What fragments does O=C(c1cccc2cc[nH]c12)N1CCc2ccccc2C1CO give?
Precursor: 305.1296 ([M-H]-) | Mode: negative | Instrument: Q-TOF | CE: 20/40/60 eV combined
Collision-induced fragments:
intense: 116.051 [C8H6N-] 275.119 [C18H15N2O-]
moderate: 160.041 [C9H6NO2-] 257.109 [C18H13N2-]
faint: 115.044 [C8H5N-] 144.045 [C9H6NO-] 305.128 [C19H17N2O2-]
